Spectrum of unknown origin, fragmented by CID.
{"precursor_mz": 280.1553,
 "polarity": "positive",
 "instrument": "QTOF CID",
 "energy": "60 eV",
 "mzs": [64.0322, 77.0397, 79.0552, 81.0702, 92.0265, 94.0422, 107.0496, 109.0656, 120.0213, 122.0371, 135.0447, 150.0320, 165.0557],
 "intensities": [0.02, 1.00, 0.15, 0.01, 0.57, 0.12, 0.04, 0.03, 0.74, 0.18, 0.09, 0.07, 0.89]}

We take [M+H]+, so the intact neutral weighs 280.1553 - 1.0073 = 279.1480 Da.
Even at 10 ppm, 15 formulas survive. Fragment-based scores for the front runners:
C15H21NO4 +3.5 ppm, 100%
C8H18FN7O3 +9.0 ppm, 97%
C10H19F2N5O2 -9.5 ppm, 72%
Assigned: C15H21NO4; ppm error +3.5; rings + double bonds 6.
Main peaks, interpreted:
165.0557 C9H9O3+, loss of C6H13NO
135.0447 C8H7O2+, loss of C7H15NO2; methylenedioxybenzyl or methoxybenzoyl
122.0371 C7H6O2+, loss of C8H16NO2
120.0213 C7H4O2+, loss of C8H18NO2
107.0496 C7H7O+, loss of C8H15NO3; hydroxybenzyl
94.0422 C6H6O+, loss of C9H16NO3
92.0265 C6H4O+, loss of C9H18NO3
79.0552 C6H7+, loss of C9H15NO4
77.0397 C6H5+, loss of C9H17NO4; phenyl
Which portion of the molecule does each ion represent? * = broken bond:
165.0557 *Cc1cc(OC)c2c(c1)OCO2
135.0447 *Cc1cc(*)c2c(c1)OCO2
122.0371 *c1cc(*)c2c(c1)OCO2
120.0213 *c1cc(*)c2c(c1)OCO2
Identified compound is 4-[(7-methoxy-1,3-dioxaindan-5-yl)methyl]-2,6-dimethylmorpholine; C15H21NO4; COc1cc(CN2CC(C)OC(C)C2)cc2c1OCO2
Configuration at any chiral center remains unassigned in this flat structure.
